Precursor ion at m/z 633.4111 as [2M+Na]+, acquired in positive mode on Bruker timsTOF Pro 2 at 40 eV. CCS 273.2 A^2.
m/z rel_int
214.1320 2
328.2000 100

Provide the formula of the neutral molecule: C17H27N3O2. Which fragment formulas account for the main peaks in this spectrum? 328.2000 C17H27N3NaO2+. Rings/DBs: 6. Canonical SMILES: Cc1cc(C)nc(C2CCN(C(=O)CC(O)C(C)C)CC2)n1.
